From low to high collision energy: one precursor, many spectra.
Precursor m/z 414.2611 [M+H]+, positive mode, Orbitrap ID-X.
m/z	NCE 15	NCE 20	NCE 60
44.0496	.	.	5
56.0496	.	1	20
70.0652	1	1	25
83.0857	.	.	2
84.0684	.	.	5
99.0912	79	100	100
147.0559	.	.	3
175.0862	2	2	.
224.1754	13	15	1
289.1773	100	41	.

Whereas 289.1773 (C14H21N6O+) is the most intense fragment under gentle conditions, 99.0912 (C5H11N2+) prevails under harsh ones.
1. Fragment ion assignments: 289.1773 C14H21N6O+, 224.1754 C12H22N3O+, 99.0912 C5H11N2+, 70.0652 C4H8N+, 56.0496 C3H6N+
2. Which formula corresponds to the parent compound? C21H31N7O2
3. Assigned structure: CCOc1ccc(-n2nnnc2CN2CCN(C(=O)NC3CCCCC3)CC2)cc1
